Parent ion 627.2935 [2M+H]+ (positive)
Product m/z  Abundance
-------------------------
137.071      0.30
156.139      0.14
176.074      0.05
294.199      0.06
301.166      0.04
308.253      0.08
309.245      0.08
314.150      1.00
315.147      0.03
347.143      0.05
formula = C17H19N3O3
fragments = 314.150 C17H20N3O3+, 137.071 C7H9N2O+
groups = carboxylic acid, amide, benzene ring, pyrazole
name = 2-(1,3,5-trimethyl-1H-pyrazole-4-carbonyl)-1,2,3,4-tetrahydroisoquinoline-3-carboxylic acid
smiles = Cc1nn(C)c(C)c1C(=O)N1Cc2ccccc2CC1C(=O)O
instrument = Bruker timsTOF Pro 2
collision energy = 20/40/60 eV combined
ccs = 240.2
